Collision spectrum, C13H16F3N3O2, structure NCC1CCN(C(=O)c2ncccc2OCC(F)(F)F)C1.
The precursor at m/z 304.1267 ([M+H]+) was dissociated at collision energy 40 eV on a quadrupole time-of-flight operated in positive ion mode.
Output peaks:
# major (above 30% of base peak)
176.0323
# moderate (5-30%)
84.0819	156.0262	178.0485	204.0275	206.0435	217.0596
CCS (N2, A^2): 162.9
